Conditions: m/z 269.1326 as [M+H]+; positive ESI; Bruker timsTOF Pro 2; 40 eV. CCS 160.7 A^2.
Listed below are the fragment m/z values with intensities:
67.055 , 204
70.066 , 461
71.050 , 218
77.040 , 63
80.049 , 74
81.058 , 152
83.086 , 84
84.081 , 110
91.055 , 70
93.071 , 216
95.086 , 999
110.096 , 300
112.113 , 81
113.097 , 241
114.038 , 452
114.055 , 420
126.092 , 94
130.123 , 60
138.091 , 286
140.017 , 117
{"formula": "C13H20N2O2S", "groups": "alcohol; urea; pyrrolidine; thiophene", "smiles": "C1CCC(CCCO)N1C(=O)Nc1cscc1C"}
